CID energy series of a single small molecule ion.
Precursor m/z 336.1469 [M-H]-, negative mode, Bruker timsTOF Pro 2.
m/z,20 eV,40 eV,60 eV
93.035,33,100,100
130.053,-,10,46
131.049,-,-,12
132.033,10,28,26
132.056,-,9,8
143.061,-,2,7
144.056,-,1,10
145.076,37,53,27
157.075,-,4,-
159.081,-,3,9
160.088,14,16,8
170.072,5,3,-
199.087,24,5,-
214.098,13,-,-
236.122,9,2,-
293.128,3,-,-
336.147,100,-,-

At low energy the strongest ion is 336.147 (C18H18N5O2-), but at high energy 93.035 (C6H5O-) outgrows it.
Fragments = 131.049 C9H7O-, 93.035 C6H5O-
Formula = C18H19N5O2
Smiles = CCc1nnnn1-c1ccccc1NC(=O)C(C)Oc1ccccc1
Name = N-[2-(5-ethyl-1H-1,2,3,4-tetrazol-1-yl)phenyl]-2-phenoxypropanamide
